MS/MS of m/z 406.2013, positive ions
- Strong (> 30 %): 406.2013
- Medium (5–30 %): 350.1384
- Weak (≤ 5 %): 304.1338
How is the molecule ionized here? [M+H]+
Elemental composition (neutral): C25H27NO4
What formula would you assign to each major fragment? 350.1384 C21H20NO4+; 304.1338 C20H18NO2+
Output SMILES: Cc1nc2ccccc2c(-c2ccc3c(c2)CCCO3)c1C(OC(C)(C)C)C(=O)O
Instrument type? Orbitrap ID-X
Energy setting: NCE 20
